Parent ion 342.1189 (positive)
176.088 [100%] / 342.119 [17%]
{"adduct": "[M+H]+", "formula": "C14H17F2N5OS", "fragments": "176.088 C8H12F2NO+", "smiles": "O=C(Nc1cn[nH]c1-c1nccs1)C1CCN(CC(F)F)CC1", "instrument": "Orbitrap ID-X", "collision_energy": "20% (normalized)"}
